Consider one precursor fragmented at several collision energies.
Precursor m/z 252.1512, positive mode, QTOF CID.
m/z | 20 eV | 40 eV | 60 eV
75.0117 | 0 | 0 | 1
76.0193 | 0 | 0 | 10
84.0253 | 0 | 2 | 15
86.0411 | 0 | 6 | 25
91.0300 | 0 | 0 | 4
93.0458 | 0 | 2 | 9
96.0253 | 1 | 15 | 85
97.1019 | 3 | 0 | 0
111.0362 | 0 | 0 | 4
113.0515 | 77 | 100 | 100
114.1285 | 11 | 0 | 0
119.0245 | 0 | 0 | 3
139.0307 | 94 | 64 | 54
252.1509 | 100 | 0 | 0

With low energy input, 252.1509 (C13H19FN3O+) is the prominent product ion; with high energy input, 113.0515 (C5H6FN2+) is.
Q: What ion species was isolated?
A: [M+H]+
Q: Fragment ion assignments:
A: 139.0307 C6H4FN2O+, 114.1285 C7H16N+, 113.0515 C5H6FN2+, 96.0253 C5H3FN+
Q: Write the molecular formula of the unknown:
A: C13H18FN3O
Q: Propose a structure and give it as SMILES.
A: O=C(Nc1cncc(F)c1)NC1CCCCCC1
